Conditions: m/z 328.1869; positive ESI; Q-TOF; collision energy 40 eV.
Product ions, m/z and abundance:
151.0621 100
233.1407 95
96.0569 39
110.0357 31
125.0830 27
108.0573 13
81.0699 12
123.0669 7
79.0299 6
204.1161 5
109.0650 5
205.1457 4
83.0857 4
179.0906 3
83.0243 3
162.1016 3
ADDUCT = [M+H]+
FORMULA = C16H21N7O
GROUPS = amide; aniline nitrogen; pyrimidine
SMILES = n1cccnc1NC1CCC(C(=O)N2CCn3ncnc3C2)CC1
